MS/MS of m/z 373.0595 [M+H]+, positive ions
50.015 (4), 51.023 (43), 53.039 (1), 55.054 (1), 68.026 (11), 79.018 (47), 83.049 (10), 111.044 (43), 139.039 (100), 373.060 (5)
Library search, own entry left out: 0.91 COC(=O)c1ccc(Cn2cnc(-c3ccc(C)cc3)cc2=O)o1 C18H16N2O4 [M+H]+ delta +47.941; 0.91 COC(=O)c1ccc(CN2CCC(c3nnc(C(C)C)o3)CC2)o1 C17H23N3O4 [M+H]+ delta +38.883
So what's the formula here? C16H12N4O5S
Determine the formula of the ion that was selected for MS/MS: C16H13N4O5S+
Annotated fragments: 139.039 C7H7O3+; 111.044 C6H7O2+; 83.049 C5H7O+; 79.018 C5H3O+; 68.026 C4H4O+; 51.023 C4H3+; 50.015 C4H2+
Output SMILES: S(Cc1ccc(C(=O)OC)o1)c1n[nH]c(=O)c2cc(-c3ccco3)nn12
Name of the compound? METHYL 5-({[2-(FURAN-2-YL)-4-OXO-4H,5H-PYRAZOLO[1,5-D][1,2,4]TRIAZIN-7-YL]SULFANYL}METHYL)FURAN-2-CARBOXYLATE
Instrument: Orbitrap ID-X, MSn scans merged into one pseudo-MS2
Collision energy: stepped or merged NCE 15/20/40/60
